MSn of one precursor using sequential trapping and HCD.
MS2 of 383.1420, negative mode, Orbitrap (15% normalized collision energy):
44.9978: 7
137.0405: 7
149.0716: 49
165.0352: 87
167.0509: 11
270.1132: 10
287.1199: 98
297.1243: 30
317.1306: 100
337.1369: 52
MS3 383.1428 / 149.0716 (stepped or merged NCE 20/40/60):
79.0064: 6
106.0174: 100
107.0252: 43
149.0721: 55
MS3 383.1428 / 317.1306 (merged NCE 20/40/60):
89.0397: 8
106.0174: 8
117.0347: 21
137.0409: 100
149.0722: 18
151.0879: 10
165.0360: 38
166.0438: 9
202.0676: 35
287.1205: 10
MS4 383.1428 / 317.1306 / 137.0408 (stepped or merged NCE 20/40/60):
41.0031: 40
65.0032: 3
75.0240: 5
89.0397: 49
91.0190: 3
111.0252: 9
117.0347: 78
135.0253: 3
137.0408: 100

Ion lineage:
C18H21F2N2O5-, minus C10H12F2O4 gives C8H9N2O-
C18H21F2N2O5-, minus CH3FO2 gives C17H18FN2O3-, minus C9H12N2O2 gives C8H6FO-
1. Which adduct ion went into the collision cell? [M+HCOO]-
2. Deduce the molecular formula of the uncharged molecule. C17H20F2N2O3
3. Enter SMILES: CC(C)N1C(=O)CCC1C(=O)NC1(c2c(F)cccc2F)COC1
